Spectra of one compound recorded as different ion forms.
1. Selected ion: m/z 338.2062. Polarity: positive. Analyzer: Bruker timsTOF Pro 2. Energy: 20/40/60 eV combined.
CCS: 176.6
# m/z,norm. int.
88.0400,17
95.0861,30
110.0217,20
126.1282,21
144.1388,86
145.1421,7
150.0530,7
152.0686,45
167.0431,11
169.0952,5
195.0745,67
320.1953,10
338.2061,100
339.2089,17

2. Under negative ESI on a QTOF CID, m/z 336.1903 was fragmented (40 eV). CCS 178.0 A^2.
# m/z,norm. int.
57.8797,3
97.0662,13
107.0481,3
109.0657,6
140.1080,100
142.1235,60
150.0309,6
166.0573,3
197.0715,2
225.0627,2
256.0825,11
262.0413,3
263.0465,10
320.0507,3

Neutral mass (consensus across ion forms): 337.1989 from 338.2062 as [M+H]+; 337.1976 from 336.1903 as [M-H]-
FORMULA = C15H26F3N3O2
FRAGMENTS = from the [M+H]+ precursor, 195.0745 C7H10F3N2O+, 152.0686 C6H9F3N+, 144.1388 C8H18NO+, 126.1282 C8H16N+, 95.0861 C7H11+
SMILES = CN(CC1CCCCC1O)C(=O)NC1CCN(CC(F)(F)F)C1
